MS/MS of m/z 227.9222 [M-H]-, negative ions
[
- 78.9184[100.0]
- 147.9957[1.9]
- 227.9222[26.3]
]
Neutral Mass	228.9294
Formula	C8H5BrClN
Fragments	78.9184 Br-
Diagnostic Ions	78.9184 = bromide
Class	Organoheterocyclic compounds > Indoles and derivatives
Groups	benzene ring, indole, aryl chloride, aryl bromide
Smiles	Clc1c[nH]c2cc(Br)ccc12
Name	6-bromo-3-chloro-1H-indole
Instrument	Orbitrap ID-X
Collision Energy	NCE 45%
